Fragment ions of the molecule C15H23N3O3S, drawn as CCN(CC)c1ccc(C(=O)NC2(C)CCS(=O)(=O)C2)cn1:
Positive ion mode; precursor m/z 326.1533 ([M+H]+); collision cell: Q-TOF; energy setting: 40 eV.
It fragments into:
95.061 3 C5H7N2+
121.040 7 C6H5N2O+
123.092 11 C7H11N2+
138.067 23
149.072 73 C8H9N2O+
151.124 9 C9H15N2+
161.072 4 C9H9N2O+
164.083 4 C8H10N3O+
165.095 5
166.098 71 C8H12N3O+
177.103 100 C10H13N2O+
192.114 4 C10H14N3O+
193.135 3
194.129 66 C10H16N3O+
204.113 3 C11H14N3O+
206.129 8 C11H16N3O+
234.160 24 C13H20N3O+
282.090 3 C12H16N3O3S+
298.121 18 C13H20N3O3S+
326.154 49 C15H24N3O3S+
